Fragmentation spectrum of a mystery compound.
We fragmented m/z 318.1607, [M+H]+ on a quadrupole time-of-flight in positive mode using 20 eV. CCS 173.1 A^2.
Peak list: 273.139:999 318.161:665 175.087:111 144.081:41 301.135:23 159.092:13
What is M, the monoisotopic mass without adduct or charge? 317.1528
Write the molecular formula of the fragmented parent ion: C20H20N3O+
Interpreted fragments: 273.139 C19H17N2+, 175.087 C10H11N2O+, 144.081 C10H10N+
Ion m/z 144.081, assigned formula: C10H10N+
Can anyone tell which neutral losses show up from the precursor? CH3NO (formamide (or NH3 + CO)) to 273.139
Which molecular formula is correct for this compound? C20H19N3O
What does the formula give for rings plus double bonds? 13
Which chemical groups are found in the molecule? amide, tertiary amine, benzene ring, pyridine
Canonical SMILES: NC(=O)C1c2ccccc2CCN1Cc1ccc2ccccc2n1
